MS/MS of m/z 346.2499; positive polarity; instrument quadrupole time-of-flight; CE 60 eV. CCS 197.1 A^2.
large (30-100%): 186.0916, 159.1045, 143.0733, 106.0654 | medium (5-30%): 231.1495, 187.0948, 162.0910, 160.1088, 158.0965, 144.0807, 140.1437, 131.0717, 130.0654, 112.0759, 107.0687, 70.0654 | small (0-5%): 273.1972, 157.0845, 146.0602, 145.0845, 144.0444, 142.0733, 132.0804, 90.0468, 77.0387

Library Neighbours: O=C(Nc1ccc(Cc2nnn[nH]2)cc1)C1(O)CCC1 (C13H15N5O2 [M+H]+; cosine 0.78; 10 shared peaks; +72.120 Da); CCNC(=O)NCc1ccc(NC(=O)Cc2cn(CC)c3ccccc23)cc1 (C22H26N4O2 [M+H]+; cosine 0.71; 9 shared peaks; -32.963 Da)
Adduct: [M+H]+
Formula: C20H31N3O2
Fragments: 186.0916 C12H12NO+, 159.1045 C11H13N+, 144.0807 C10H10N+, 143.0733 C10H9N+, 106.0654 C7H8N+
Smiles: CN(C)C(=O)Cc1ccc(NC2CCCN(CC(C)(C)C)C2=O)cc1
